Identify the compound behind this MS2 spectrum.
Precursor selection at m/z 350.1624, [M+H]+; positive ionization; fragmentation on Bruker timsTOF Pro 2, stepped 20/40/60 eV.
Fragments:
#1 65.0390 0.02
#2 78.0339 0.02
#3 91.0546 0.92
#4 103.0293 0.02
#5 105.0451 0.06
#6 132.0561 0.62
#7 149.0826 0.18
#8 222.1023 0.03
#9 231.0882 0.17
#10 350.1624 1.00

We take [M+H]+, so the intact neutral weighs 350.1624 - 1.0073 = 349.1551 Da.
Of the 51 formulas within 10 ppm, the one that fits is C19H19N5O2 (+3.6 ppm, RDBE 13).
Going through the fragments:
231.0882 C11H11N4O2+, loss of C8H9N
149.0826 C7H9N4+, loss of C12H11NO2
132.0561 C7H6N3+, loss of C12H14N2O2
105.0451 C6H5N2+, loss of C13H15N3O2
91.0546 C7H7+, loss of C12H13N5O2; benzyl/tropylium
Assign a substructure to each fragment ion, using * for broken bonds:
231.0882 *C(=O)CC(*)C(=O)NCc1nc2cccnc2[nH]1
149.0826 *NCc1nc2cccnc2[nH]1
132.0561 *Cc1nc2cccnc2[nH]1
91.0546 *Cc1ccccc1
In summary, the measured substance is c1cccc(CN2CC(C(=O)NCc3nc4cccnc4[nH]3)CC2=O)c1, of composition C19H19N5O2.
